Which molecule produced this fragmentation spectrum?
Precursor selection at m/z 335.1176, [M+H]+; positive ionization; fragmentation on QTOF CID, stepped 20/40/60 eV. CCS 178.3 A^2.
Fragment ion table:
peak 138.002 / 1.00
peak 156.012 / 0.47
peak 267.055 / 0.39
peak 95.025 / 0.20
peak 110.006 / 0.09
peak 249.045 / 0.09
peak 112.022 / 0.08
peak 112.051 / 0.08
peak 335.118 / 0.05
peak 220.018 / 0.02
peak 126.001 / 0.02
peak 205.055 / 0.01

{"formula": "C15H18N4O3S", "smiles": "O=C(O)c1csc(CCNC(=O)c2ccnn2C2CCCC2)n1"}
